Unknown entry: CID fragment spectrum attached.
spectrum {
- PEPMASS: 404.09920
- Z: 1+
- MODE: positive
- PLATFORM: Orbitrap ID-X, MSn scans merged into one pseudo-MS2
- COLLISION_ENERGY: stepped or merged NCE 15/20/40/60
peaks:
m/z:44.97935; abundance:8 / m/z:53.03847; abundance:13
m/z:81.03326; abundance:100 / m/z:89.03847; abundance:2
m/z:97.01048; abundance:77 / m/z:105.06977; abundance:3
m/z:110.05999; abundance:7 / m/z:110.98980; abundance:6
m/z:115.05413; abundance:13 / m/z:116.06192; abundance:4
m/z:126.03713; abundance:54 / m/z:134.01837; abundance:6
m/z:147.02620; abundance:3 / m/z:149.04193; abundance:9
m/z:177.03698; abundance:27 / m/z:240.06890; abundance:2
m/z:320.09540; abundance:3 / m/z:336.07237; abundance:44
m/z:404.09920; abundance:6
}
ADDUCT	[M+H]+
FORMULA	C20H21NO4S2
SMILES	CS(=O)(=O)c1ccc(CCC(=O)N(Cc2ccsc2)Cc2ccco2)cc1
